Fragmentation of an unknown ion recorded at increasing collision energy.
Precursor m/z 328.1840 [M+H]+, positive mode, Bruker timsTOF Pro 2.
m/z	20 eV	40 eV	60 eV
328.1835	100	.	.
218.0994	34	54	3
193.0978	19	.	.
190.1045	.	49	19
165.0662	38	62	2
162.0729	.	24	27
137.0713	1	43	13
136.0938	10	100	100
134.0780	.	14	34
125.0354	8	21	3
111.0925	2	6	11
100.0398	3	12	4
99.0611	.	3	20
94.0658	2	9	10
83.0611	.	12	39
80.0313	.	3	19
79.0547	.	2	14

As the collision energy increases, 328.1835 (C16H24F2N3O2+) gives way to 136.0938 (C6H12F2N+) as the dominant ion.
{"fragments": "193.0978 C10H13N2O2+; 190.1045 C9H14F2NO+; 165.0662 C8H9N2O2+; 162.0729 C7H10F2NO+; 137.0713 C7H9N2O+; 136.0938 C6H12F2N+; 134.0780 C6H10F2N+; 125.0354 C5H5N2O2+", "formula": "C16H23F2N3O2", "smiles": "O=C(CCc1nc(C2CCCC2)no1)N1CCCCC1C(F)F"}
